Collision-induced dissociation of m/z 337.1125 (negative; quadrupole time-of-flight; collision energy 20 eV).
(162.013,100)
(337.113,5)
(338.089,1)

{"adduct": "[M-H]-", "neutral_mass": "338.1201", "candidate_formulas": "C18H18N4OS (-1.1 ppm), C12H17F3N4O4 (-1.2 ppm), C16H25Cl2FO2 (-5.3 ppm), C14H20F2O7 (+6.1 ppm); 70 CHNOPSFCl formulas within 10 ppm", "formula": "C18H18N4OS", "fragments": "162.013 C7H4N3S-", "smiles": "CCc1ccc(CC)c(NC(=O)c2cnc(-c3ncccn3)s2)c1", "name": "N-(2,5-diethylphenyl)-2-(pyrimidin-2-yl)-1,3-thiazole-5-carboxamide"}
